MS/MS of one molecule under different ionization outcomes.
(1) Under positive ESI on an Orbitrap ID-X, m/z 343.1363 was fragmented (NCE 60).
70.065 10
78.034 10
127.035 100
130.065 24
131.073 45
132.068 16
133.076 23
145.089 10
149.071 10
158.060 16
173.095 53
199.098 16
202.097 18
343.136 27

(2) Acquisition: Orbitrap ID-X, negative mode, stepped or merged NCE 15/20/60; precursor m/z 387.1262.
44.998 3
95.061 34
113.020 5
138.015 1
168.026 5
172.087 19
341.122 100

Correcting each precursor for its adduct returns 342.1290 from 343.1363 as [M+H]+, 342.1280 from 387.1262 as [M+HCOO]-.
{"formula": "C18H16F2N4O", "fragments": "from the [M+H]+ precursor, 202.097 C11H12N3O+, 199.098 C11H11N4+, 173.095 C10H11N3+, 127.035 C7H5F2+, 78.034 C5H4N+", "smiles": "c1(C)cc(C)nn1-c1ccc(C(=O)NCc2cc(F)cc(F)c2)cn1", "name": "N-[(3,5-DIFLUOROPHENYL)METHYL]-6-(3,5-DIMETHYL-1H-PYRAZOL-1-YL)PYRIDINE-3-CARBOXAMIDE"}
